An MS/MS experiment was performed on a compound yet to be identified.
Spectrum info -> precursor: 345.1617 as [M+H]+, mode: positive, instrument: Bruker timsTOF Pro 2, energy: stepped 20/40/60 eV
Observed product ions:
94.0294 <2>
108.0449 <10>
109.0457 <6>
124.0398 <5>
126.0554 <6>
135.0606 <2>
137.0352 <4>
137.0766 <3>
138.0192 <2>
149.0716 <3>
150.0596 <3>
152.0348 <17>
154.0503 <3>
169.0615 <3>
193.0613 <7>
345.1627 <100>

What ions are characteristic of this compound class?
109.0457 = fluorobenzyl
So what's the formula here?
C19H21FN2O3
Double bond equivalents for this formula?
10
Inferred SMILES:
COc1cc(=O)[nH]cc1C(=O)NC1(C(C)(C)c2ccc(F)cc2)CC1
Which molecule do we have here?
N-{1-[2-(4-fluorophenyl)propan-2-yl]cyclopropyl}-4-methoxy-6-oxo-1,6-dihydropyridine-3-carboxamide
